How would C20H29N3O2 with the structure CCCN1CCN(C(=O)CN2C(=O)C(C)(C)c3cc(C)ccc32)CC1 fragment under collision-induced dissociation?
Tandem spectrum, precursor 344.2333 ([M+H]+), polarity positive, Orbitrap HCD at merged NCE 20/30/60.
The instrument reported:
major [>30%] at m/z 344.233 [C20H30N3O2+]; 188.107 [C12H14NO+]; 160.112 [C11H14N+].
moderate [5-30%] at m/z 216.102 [C13H14NO2+]; 145.088 [C10H11N+]; 129.139 [C7H17N2+].
minor [<5%] at m/z 132.080 [C9H10N+].
